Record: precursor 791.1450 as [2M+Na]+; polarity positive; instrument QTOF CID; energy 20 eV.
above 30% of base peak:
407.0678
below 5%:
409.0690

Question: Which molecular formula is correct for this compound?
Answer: C19H14ClFN4O2
